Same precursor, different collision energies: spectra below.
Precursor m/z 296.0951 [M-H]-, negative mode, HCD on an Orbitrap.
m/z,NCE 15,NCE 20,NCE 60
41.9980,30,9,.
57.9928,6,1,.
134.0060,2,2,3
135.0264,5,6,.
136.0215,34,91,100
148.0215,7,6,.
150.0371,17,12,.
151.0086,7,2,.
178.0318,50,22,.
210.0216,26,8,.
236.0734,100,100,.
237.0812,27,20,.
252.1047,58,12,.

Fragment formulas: 252.1047 C13H18NO2S-; 237.0812 C12H15NO2S-; 236.0734 C12H14NO2S-; 210.0216 C9H8NO3S-; 178.0318 C9H8NOS-; 150.0371 C8H8NS-; 41.9980 CNO-
Which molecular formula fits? C14H19NO4S
Candidate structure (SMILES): CSc1ccc(C(NC(=O)OC(C)(C)C)C(=O)O)cc1
